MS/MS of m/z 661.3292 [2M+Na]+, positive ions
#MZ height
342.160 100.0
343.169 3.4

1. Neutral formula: C17H22FN3O2
2. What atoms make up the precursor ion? C34H44F2N6NaO4+
3. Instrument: Bruker timsTOF Pro 2
4. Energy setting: 40 eV
5. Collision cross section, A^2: 245.0
